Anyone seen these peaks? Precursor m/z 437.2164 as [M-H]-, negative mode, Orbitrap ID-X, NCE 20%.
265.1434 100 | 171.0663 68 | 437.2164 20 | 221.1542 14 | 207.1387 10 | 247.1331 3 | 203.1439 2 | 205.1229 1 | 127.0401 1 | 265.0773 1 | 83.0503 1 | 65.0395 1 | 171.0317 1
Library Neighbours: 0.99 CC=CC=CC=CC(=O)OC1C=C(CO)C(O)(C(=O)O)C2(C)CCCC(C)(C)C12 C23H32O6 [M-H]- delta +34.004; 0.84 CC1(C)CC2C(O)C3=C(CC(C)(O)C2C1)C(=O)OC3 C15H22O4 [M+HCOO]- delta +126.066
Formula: C23H34O8
Fragments: 265.1434 C15H21O4-, 221.1542 C14H21O2-, 171.0663 C8H11O4-
Smiles: CC(O)C(O)C=CC=CC(=O)OC1C=C(C(=O)O)C(O)(CO)C2(C)CCCC(C)(C)C12
